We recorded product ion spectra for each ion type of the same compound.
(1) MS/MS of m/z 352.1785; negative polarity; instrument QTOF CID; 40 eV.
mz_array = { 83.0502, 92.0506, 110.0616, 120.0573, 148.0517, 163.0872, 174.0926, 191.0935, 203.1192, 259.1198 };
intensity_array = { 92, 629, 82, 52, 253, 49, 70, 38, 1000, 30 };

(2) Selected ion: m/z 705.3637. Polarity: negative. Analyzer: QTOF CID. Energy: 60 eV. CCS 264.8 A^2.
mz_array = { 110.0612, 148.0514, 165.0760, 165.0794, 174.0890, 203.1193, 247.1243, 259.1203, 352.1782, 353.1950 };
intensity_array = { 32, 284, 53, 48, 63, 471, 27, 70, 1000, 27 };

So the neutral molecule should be 353.1858 from 352.1785 as [M-H]-; 353.1855 from 705.3637 as [2M-H]-.
Top-ranked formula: C19H23N5O2
MS2 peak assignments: from the [M-H]- precursor, 203.1192 C12H15N2O-; 148.0517 C7H6N3O-; 110.0616 C6H8NO-; 92.0506 C6H6N-; 83.0502 C5H7O-
Suggested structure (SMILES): c1cccc(NC(=O)C2CCCN(C(=O)C3CCc4[nH]nnc4C3)C2)c1
